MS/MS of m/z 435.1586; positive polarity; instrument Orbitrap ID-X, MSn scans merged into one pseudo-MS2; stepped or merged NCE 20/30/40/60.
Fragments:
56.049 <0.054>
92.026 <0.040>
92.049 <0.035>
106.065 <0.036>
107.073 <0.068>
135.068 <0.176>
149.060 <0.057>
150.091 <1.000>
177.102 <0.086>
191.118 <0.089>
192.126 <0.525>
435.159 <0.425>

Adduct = [M+H]+
Formula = C21H26N2O6S
Smiles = COc1cccc(N2CCN(S(=O)(=O)CCCOc3ccc4c(c3)OCO4)CC2)c1
